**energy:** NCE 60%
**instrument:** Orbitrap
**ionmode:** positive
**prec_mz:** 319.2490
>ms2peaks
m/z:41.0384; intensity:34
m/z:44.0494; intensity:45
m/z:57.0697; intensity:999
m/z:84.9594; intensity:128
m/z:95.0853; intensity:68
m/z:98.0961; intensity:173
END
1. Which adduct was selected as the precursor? [M+H]+
2. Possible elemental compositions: C18H38S2 (+0.7 ppm), C18H30N4O (-0.7 ppm), C17H34O5 (+3.5 ppm), C15H31FN4O2 (-4.3 ppm); 5 CHNOPSFCl formulas within 5 ppm
3. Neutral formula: C18H30N4O
4. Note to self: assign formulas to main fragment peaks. 98.0961 C6H12N+; 57.0697 C4H9+; 44.0494 C2H6N+
5. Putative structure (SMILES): C(C1CCCN(C(=O)C(C)(C)C)C1)n1cc(C2CCCC2)nn1
